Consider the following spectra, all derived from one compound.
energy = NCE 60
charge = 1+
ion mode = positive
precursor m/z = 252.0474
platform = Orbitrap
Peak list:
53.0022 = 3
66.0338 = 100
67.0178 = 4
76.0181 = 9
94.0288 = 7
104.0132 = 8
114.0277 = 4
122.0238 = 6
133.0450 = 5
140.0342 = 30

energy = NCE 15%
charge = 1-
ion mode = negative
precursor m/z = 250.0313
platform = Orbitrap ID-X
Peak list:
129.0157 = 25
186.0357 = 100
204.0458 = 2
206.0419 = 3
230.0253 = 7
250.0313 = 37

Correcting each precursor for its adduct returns 251.0401 from 252.0474 as [M+H]+, 251.0386 from 250.0313 as [M-H]-.
Which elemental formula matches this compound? C12H7F2NO3
MS2 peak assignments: from the [M+H]+ precursor, 140.0342 C6H6NO3+, 104.0132 C6H2NO+, 94.0288 C5H4NO+, 76.0181 C5H2N+, 66.0338 C4H4N+
Structure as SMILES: O=C(O)c1ccnc(Oc2ccc(F)cc2F)c1
